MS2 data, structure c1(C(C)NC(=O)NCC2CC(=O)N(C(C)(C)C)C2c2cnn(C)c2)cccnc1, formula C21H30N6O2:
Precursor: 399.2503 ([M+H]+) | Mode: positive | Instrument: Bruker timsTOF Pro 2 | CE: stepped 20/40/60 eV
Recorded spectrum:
106.0661(136) C7H8N+, 121.0771(141) C7H9N2+, 123.0928(126) C7H11N2+, 133.0770(129) C8H9N2+, 149.0719(453) C8H9N2O+, 161.0718(179) C9H9N2O+, 166.0985(175) C8H12N3O+, 178.0983(999) C9H12N3O+, 222.1609(102) C12H20N3O+, 234.1607(412) C13H20N3O+, 343.1885(111) C17H23N6O2+, 399.2514(635) C21H31N6O2+
